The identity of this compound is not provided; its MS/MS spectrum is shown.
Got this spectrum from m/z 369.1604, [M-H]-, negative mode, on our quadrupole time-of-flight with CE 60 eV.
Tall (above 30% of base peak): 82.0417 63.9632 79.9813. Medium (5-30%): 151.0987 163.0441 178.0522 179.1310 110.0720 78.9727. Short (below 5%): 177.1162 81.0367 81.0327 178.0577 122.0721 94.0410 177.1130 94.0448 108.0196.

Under [M-H]-, neutral M equals 369.1604 + 1.0073 = 370.1677 Da.
Even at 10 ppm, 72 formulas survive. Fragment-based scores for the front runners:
C16H26N4O4S +0.5 ppm, 100%
C13H27FN4O5S -2.5 ppm, 100%
C10H27N8O3PS +3.3 ppm, 100%
Tied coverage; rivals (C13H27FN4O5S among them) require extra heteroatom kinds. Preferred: C16H26N4O4S, +0.5 ppm, RDBE 6.
Subformula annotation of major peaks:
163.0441 C6H11O3S-, loss of C10H14N4O
151.0987 C7H11N4-, loss of C9H14O4S
82.0417 C3H4N3-, loss of C13H21NO4S
79.9813 H2NO2S-, loss of C16H23N3O2
63.9632 O2S-, loss of C16H25N4O2
Portions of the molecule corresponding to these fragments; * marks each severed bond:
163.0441 *S(=O)(=O)CCC1CCCO1
79.9813 *NS(*)(=O)=O
What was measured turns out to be CCn1nccc1N1CCCC(NS(=O)(=O)CCC2CCCO2)C1=O, i.e. C16H26N4O4S.
